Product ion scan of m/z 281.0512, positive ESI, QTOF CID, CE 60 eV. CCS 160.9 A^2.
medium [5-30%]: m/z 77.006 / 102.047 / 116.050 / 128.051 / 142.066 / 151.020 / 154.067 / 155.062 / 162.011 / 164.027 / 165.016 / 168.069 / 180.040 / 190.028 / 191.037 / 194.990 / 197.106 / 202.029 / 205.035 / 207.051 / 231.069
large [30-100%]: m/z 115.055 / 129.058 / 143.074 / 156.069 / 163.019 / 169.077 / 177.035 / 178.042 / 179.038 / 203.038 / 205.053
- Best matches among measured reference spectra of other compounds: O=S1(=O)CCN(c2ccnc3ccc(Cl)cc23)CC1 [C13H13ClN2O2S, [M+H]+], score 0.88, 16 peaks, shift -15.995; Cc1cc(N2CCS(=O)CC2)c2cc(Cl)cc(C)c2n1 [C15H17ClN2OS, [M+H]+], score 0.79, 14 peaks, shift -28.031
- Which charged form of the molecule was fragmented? [M+H]+
- What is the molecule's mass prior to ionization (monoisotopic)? 280.0437
- Candidate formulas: C13H13ClN2OS (+0.8 ppm), C9H3F3N8 (+2.3 ppm), C10H14ClFN2O2S (-3.3 ppm), C15H11ClF2O (-9.7 ppm); 52 CHNOPSFCl formulas within 10 ppm
- Provide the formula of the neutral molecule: C13H13ClN2OS
- Product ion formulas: 203.038 C11H8ClN2+; 169.077 C11H9N2+; 156.069 C10H8N2+
- Can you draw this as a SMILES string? O=S1CCN(c2ccnc3ccc(Cl)cc23)CC1
